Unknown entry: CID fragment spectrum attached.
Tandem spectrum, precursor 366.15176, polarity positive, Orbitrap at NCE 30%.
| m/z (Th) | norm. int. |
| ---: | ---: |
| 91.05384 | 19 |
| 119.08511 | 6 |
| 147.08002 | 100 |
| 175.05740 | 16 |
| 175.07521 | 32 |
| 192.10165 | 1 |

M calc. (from [M+H]+): 366.15176 - 1.0073 = 365.1445 Da
Elemental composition C22H23NO2S (-1.3 ppm, RDBE 12), picked from 35 formulas within 5 ppm.
Main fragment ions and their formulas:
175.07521 C11H11O2+, loss of C11H13NS
175.05740 C11H11S+, loss of C11H13NO2
147.08002 C10H11O+, loss of C12H13NOS
119.08511 C9H11+, loss of C13H13NO2S
91.05384 C7H7+, loss of C15H17NO2S
Here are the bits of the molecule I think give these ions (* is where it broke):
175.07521 *C(=O)C1(c2ccccc2OC)CC1
175.05740 *C(C)Cc1csc2ccccc12
147.08002 *C1(c2ccccc2OC)CC1
119.08511 *c1ccccc1C1(*)CC1
Annotation: COc1ccccc1C1(C(=O)NC(C)Cc2csc3ccccc23)CC1, C22H23NO2S
Can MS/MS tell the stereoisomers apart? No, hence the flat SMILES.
